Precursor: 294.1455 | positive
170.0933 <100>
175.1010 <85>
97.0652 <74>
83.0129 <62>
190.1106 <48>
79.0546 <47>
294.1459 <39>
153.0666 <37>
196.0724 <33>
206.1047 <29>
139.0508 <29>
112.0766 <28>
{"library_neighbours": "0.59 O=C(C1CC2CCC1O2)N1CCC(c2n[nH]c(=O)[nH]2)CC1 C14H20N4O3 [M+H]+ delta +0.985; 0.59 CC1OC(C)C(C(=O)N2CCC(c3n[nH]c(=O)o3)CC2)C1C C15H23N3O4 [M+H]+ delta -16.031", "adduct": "[M+H]+", "candidate_formulas": "C14H19N3O4 (+2.3 ppm), C8H20N7O3P (+5.8 ppm), C11H23N3O4S (-9.2 ppm); 20 CHNOPSFCl formulas within 10 ppm", "formula": "C14H19N3O4", "precursor_ion": "C14H20N3O4+", "fragments": "196.0724 C8H10N3O3+; 175.1010 C11H13NO+; 170.0933 C7H12N3O2+; 153.0666 C7H9N2O2+; 139.0508 C6H7N2O2+; 97.0652 C6H9O+; 83.0129 C4H3O2+; 79.0546 C6H7+", "smiles": "O=C(C1C2CCCOC21)N1CCC(c2n[nH]c(=O)o2)CC1", "instrument": "Bruker timsTOF Pro 2", "collision_energy": "40 eV", "ccs": "168.3"}
